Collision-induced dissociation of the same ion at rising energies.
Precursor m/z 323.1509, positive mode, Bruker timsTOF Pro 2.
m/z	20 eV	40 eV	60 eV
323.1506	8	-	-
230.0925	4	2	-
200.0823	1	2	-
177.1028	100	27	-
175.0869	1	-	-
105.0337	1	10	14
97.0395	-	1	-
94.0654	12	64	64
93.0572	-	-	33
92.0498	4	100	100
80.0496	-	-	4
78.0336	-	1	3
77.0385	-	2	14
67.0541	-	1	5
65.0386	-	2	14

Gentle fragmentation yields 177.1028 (C10H13N2O+) as the main ion, while stronger fragmentation makes 92.0498 (C6H6N+) the main ion.
Question: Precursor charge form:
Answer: [M+H]+
Question: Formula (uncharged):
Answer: C18H18N4O2
Question: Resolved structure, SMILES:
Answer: c1ccc(-c2nc(C3COCCN3Cc3cccnc3)no2)cc1
